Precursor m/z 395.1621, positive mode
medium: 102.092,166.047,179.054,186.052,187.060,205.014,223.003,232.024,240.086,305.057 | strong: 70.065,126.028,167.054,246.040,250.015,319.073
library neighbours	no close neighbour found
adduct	[M+H]+
formula	C17H25F3N2O3S
smiles	CCC1CN(c2ccc(S(C)(=O)=O)cc2C(F)(F)F)CCN1CCOC
name	2-ethyl-4-[4-methanesulfonyl-2-(trifluoromethyl)phenyl]-1-(2-methoxyethyl)piperazine
instrument	Bruker timsTOF Pro 2
collision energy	60 eV
ccs	193.3
